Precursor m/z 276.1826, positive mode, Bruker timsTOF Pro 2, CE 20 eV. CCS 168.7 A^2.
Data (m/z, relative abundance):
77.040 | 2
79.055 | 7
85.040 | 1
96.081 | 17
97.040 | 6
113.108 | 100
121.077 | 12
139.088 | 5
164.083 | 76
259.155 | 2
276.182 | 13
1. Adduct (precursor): [M+H]+
2. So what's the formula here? C14H21N5O
3. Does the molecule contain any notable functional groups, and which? primary amine; urea; pyrrolidine
4. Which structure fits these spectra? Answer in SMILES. C1CC2CN(C(=O)NCCc3cnc(C)cn3)CC12N
